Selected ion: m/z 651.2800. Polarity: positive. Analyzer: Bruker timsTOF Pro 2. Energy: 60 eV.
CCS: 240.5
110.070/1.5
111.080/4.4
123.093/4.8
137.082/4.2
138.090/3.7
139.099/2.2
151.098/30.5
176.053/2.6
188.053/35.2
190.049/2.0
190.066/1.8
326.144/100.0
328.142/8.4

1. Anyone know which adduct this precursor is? [2M+H]+
2. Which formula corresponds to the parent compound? C17H19N5S
3. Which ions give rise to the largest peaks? 326.144 C17H20N5S+; 188.053 C11H10NS+; 151.098 C7H11N4+
4. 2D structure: Cc1nc(-c2ccccc2)sc1CN1CCn2c(C)nnc2C1
